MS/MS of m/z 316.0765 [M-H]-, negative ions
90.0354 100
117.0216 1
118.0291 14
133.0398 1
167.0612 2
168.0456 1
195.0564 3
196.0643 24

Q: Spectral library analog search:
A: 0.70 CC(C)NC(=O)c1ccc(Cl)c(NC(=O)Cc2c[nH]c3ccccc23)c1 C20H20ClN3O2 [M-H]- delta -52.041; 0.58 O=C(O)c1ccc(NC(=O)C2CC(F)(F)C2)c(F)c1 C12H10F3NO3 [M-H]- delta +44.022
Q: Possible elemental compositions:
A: C15H15N3O3S (+1.1 ppm), C11H14F2N5O2P (-4.9 ppm), C17H13F2NO3 (-8.1 ppm), C12H19N3O3S2 (-9.5 ppm); 59 CHNOPSFCl formulas within 10 ppm
Q: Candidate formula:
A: C15H15N3O3S
Q: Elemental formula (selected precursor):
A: C15H14N3O3S-
Q: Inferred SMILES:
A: O=C(Nc1cccc(S(=O)(=O)NC2CC2)c1)c1ccccn1
Q: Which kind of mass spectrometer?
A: Bruker timsTOF Pro 2
Q: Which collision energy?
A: 60 eV
Q: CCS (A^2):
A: 175.7
